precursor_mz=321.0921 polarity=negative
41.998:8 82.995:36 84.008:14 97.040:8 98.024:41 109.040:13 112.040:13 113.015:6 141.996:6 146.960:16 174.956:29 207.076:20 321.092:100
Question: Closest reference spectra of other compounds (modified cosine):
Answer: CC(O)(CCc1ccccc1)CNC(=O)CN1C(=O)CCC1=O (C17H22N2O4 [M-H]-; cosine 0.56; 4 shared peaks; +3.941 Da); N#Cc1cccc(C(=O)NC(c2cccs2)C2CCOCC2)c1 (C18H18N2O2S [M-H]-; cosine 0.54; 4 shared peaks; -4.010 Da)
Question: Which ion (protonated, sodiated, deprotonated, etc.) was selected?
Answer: [M-H]-
Question: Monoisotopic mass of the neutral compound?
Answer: 322.0987
Question: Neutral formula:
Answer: C15H18N2O4S
Question: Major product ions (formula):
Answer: 207.076 C10H11N2O3-, 109.040 C5H5N2O-, 98.024 C4H4NO2-, 84.008 C3H2NO2-, 82.995 C4H3S-
Question: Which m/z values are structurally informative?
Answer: 41.998 = cyanate
Question: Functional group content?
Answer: amide, imide, thiophene
Question: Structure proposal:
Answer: O=C(CN1C(=O)CCC1=O)NC1(c2cccs2)CCOCC1
Question: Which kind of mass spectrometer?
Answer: Orbitrap ID-X
Question: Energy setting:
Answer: NCE 20/45/60 merged
